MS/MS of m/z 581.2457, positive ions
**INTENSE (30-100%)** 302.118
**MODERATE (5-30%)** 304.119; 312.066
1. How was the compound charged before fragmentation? [2M+Na]+
2. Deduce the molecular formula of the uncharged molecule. C15H21NO2S
3. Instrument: Bruker timsTOF Pro 2
4. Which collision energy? 20/40/60 eV combined
5. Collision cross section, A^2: 225.4
